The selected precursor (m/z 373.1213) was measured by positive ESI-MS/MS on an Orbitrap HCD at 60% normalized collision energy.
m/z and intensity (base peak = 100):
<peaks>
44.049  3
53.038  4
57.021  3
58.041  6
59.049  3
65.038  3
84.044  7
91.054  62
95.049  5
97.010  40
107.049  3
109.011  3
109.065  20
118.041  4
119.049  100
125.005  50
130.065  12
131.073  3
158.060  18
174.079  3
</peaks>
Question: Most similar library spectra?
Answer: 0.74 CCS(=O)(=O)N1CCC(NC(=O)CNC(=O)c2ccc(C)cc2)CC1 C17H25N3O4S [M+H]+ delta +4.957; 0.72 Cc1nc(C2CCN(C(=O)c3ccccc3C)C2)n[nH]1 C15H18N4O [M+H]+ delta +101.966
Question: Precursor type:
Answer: [M+H]+
Question: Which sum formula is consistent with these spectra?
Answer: C19H20N2O4S
Question: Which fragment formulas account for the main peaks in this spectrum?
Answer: 125.005 C6H5OS+, 97.010 C5H5S+, 91.054 C7H7+
Question: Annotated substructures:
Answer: sulfone, methoxy, benzene ring
Question: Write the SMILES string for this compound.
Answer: COCCNc1oc(-c2ccccc2C)nc1S(=O)(=O)c1ccccc1
